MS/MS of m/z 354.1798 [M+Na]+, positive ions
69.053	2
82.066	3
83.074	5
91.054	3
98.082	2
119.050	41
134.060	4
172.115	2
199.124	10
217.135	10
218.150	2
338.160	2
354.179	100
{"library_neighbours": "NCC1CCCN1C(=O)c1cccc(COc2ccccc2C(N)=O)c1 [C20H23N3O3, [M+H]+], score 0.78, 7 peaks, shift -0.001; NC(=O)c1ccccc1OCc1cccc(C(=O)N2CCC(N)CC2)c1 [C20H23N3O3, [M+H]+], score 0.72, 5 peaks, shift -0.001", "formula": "C18H25N3O3", "precursor_ion": "C18H25N3NaO3+", "smiles": "CC(C)(NC(=O)C1CCCN(C(=O)Cc2ccccc2)C1)C(N)=O", "instrument": "Bruker timsTOF Pro 2", "collision_energy": "20/40/60 eV combined", "ccs": "177.4"}
